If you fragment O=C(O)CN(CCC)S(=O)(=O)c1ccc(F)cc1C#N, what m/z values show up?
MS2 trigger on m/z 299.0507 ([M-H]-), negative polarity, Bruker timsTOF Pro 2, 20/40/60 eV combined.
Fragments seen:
299.052|5% <C12H12FN2O4S->, 241.045|9% <C10H10FN2O2S->, 183.987|46% <C7H3FNO2S->, 136.021|4%, 120.026|100% <C7H3FN->
CCS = 162.3
